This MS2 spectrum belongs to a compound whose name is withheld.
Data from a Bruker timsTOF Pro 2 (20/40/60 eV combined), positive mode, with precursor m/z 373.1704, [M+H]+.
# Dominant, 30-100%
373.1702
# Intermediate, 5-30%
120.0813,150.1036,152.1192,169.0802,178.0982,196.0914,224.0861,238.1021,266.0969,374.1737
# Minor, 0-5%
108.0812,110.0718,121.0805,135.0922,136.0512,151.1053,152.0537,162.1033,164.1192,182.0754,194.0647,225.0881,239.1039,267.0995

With [M+H]+ as the ion type, we get M = 373.1704 - 1.0073 = 372.1631.
Mass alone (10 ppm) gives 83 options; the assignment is C19H24N4O2S, error +3.0 ppm, RDBE 10.
Diagnostic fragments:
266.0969 C12H16N3O2S+, loss of C7H9N
238.1021 C11H16N3OS+, loss of C8H9NO
224.0861 C10H14N3OS+, loss of C9H11NO
196.0914 C9H14N3S+, loss of C10H11NO2
194.0647 C10H12NOS+, loss of C9H13N3O
178.0982 C9H12N3O+, loss of C10H13NOS
152.1192 C8H14N3+, loss of C11H11NO2S
150.1036 C8H12N3+, loss of C11H13NO2S
120.0813 C8H10N+, loss of C11H15N3O2S
Annotated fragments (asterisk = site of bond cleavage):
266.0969 *C(=O)CSCC(=O)Nc1c2c(nn1C)CCCC2
238.1021 *CSCC(=O)Nc1c2c(nn1C)CCCC2
224.0861 *SCC(=O)Nc1c2c(nn1C)CCCC2
194.0647 *CSCC(=O)Nc1cccc(C)c1
The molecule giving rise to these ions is Cc1cccc(NC(=O)CSCC(=O)Nc2c3c(nn2C)CCCC3)c1 (C19H24N4O2S).
